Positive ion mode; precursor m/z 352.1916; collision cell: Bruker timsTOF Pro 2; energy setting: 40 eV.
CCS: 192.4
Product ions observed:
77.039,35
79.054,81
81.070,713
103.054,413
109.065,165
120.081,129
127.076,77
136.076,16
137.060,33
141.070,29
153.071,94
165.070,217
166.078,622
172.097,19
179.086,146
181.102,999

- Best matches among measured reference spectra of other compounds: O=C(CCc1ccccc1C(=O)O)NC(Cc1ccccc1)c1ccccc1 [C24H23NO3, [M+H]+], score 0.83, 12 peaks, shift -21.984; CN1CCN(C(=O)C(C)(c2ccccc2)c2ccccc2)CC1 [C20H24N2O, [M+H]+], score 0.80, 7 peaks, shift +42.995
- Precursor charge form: [M+H]+
- Neutral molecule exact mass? 351.1834
- What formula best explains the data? C22H25NO3
- Which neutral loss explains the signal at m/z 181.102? C8H13NO3
- Putative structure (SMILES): O=C(O)C1CCC(C(=O)NCC(c2ccccc2)c2ccccc2)CC1
- Which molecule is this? 4-[(2,2-diphenylethyl)carbamoyl]cyclohexane-1-carboxylic acid
